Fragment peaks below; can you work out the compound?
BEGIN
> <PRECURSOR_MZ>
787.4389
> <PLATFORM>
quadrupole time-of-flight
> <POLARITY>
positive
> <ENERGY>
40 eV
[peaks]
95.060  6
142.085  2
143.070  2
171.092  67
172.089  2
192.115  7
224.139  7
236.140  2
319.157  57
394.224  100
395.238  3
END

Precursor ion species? [2M+H]+
Neutral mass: 393.2165
Precursor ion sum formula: C44H55N10O4+
Annotate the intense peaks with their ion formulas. 394.224 C22H28N5O2+; 319.157 C19H19N4O+; 224.139 C11H18N3O2+; 192.115 C10H14N3O+; 171.092 C11H11N2+
Give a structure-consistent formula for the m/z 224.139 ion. C11H18N3O2+
Suggest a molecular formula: C22H27N5O2
Degrees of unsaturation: 12
Key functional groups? lactam; methoxy; secondary amine; benzene ring; pyridine; pyrazole
Proposed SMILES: COCCN1C(=O)CC(CNCc2ccc3ncccc3c2)C1c1cnn(C)c1
